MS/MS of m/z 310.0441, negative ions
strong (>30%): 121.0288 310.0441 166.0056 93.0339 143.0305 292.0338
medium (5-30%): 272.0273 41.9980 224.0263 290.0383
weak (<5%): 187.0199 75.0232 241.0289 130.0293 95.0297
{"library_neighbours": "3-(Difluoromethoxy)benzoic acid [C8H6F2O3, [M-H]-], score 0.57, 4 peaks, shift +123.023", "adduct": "[M-H]-", "formula": "C15H12ClF2NO2", "fragments": "292.0338 C15H9ClF2NO-, 290.0383 C15H10ClFNO2-, 272.0273 C15H8ClFNO-, 224.0263 C14H7ClN-, 166.0056 C8H5ClNO-, 121.0288 C7H5O2-, 93.0339 C6H5O-, 41.9980 CNO-", "diagnostic_ions": "41.9980 = cyanate", "rdbe": "9", "groups": "amide, benzene ring, aryl chloride", "smiles": "Cc1ccc(Cl)cc1NC(=O)c1ccc(OC(F)F)cc1", "instrument": "Orbitrap ID-X", "collision_energy": "45% (normalized)"}
